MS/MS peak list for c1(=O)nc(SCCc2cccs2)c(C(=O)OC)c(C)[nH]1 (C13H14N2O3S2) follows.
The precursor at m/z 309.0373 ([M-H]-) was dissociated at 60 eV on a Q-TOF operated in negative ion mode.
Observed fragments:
# Ion m/z,RA,assignment
65.9993,9,
80.0378,11,C4H4N2-
81.0460,2,C4H5N2-
96.0041,63,C5H4S-
97.0117,100,C5H5S-
114.9851,3,
122.0250,60,C6H4NO2-
123.0201,5,C5H3N2O2-
138.9974,26,C5H3N2OS-
139.0520,16,C6H7N2O2-
139.9954,2,
142.9977,6,
166.9938,3,
199.0126,3,
199.0237,3,
Collision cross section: 171.6
